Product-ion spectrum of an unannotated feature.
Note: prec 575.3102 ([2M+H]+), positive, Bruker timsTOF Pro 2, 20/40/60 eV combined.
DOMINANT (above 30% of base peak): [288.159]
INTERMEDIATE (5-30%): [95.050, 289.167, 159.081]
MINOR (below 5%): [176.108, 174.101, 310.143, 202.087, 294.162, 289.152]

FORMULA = C17H21NO3
GROUPS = amide, alcohol, methoxy, benzene ring, pyrrolidine
SMILES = COc1cccc(C2CC(O)CN2C(=O)C=C2CCC2)c1
